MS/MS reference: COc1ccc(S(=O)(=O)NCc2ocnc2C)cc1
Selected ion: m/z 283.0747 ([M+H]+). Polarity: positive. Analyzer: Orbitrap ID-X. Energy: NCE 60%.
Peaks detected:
56.049:117 77.038:182 83.060:681 84.044:175 92.025:388 95.049:999 96.044:391 105.045:169 123.044:349 125.060:322 135.055:160 155.016:238
